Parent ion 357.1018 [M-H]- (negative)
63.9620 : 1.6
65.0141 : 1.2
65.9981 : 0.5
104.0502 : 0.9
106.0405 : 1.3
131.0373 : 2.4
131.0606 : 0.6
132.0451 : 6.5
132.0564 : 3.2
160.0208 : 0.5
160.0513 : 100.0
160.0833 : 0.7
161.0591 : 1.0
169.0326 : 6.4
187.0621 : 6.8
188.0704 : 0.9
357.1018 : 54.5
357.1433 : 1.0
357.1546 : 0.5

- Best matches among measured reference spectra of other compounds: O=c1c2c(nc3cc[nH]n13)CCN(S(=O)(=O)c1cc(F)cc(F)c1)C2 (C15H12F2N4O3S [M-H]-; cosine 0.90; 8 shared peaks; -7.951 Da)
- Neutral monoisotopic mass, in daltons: 358.1100
- Formula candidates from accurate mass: C10H12F6N8 (+0.5 ppm), C14H22ClF3N2OS (-0.8 ppm), C14H24F2O4S2 (+1.9 ppm), C17H18N4O3S (-2.5 ppm); 50 CHNOPSFCl formulas within 5 ppm
- Which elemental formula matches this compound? C17H18N4O3S
- In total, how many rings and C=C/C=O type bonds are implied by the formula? 11
- SMILES: CCc1ccccc1S(=O)(=O)N1CCc2nc3cc[nH]n3c(=O)c2C1
- MS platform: Orbitrap ID-X
- Collision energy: stepped or merged NCE 20/45/60
